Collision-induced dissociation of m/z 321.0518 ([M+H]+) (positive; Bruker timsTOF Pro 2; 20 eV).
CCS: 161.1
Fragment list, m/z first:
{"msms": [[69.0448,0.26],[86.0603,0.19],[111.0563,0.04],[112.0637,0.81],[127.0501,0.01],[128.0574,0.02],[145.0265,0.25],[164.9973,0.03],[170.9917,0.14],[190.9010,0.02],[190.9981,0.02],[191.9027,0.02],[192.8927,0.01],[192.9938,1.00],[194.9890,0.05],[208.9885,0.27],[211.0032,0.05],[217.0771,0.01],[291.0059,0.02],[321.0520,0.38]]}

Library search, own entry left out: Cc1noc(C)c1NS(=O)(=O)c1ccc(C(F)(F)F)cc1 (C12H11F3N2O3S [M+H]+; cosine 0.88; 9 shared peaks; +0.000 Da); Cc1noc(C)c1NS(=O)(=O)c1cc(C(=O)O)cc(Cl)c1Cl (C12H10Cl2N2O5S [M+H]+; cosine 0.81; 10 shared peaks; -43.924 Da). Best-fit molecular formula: C12H11F3N2O3S. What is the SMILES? Cc1noc(C)c1NS(=O)(=O)c1ccccc1C(F)(F)F.
